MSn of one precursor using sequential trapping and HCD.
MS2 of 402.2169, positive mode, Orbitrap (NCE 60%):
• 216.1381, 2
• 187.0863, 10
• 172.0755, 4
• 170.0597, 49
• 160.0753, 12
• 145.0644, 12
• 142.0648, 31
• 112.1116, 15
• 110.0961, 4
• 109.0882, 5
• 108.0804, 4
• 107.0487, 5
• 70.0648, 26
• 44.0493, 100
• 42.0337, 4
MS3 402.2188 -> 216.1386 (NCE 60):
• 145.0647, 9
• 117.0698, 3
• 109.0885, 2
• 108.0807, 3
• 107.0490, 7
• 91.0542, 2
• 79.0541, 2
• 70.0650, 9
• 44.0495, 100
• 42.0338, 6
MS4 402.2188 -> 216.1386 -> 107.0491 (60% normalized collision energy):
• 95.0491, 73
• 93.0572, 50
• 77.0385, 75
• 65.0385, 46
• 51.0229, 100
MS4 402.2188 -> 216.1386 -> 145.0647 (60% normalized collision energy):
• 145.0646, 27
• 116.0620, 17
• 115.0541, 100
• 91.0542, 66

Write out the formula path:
C25H28N3O2+ -(C11H10N2O)-> C14H18NO+ -(C7H11N)-> C7H7O+
C25H28N3O2+ -(C11H10N2O)-> C14H18NO+ -(C4H9N)-> C10H9O+
1. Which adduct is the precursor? [M+H]+
2. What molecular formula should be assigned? C25H27N3O2
3. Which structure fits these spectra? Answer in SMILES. Cc1nc2ccccc2cc1C(=O)NC1CC2(CCN(C)CC2)Oc2ccccc21
